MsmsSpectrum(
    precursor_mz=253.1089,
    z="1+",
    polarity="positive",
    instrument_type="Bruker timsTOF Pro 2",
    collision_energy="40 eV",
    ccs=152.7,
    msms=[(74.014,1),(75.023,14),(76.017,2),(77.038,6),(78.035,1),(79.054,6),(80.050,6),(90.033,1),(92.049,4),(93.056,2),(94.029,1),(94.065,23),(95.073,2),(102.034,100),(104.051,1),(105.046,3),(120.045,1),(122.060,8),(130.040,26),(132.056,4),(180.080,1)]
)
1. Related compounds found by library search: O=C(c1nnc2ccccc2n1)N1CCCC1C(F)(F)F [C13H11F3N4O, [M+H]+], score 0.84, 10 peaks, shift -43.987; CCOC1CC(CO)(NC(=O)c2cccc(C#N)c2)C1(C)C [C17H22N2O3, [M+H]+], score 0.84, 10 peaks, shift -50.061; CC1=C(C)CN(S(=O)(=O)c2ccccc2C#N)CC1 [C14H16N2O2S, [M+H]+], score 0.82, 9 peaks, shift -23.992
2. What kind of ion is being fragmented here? [M+H-H2O]+
3. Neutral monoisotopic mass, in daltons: 270.1117
4. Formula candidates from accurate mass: C6H16ClFN8O (+0.8 ppm), C14H14N4O2 (+1.9 ppm), C10H22O6S (-5.6 ppm), C13H18O6 (+6.8 ppm); 21 CHNOPSFCl formulas within 10 ppm
5. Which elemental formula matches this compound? C14H14N4O2
6. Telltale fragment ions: 77.038 = phenyl
7. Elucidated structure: C1N(C(=O)c2nnc3ccccc3n2)CC(O)C12CC2
8. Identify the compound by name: 5-(1,2,4-benzotriazine-3-carbonyl)-5-azaspiro[2.4]heptan-7-ol
